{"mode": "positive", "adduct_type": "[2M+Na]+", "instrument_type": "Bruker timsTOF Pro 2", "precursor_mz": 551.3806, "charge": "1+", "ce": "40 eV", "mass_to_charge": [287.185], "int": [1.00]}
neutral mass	264.1950
formula	C14H24N4O
fragments	287.185 C14H24N4NaO+
rdbe	5
